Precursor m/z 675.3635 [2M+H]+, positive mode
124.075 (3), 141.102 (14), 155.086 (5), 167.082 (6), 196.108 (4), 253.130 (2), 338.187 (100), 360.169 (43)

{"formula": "C20H23N3O2", "smiles": "O=C(NCCc1cccc2ccccc12)N1CC(N2CCCC2=O)C1", "instrument": "Bruker timsTOF Pro 2", "collision_energy": "40 eV", "ccs": "254.2"}
